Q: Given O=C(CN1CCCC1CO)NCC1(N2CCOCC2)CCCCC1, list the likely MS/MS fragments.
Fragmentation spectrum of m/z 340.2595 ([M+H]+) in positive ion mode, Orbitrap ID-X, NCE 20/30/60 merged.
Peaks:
[44.0493 : 6 "C2H6N+", 67.0539 : 2 "C5H7+", 70.0648 : 3 "C4H8N+", 88.0754 : 3 "C4H10NO+", 95.0852 : 3 "C7H11+", 96.0804 : 2 "C6H10N+", 114.0910 : 100 "C6H12NO+", 253.1910 : 59 "C14H25N2O2+", 340.2591 : 26 "C18H34N3O3+"]
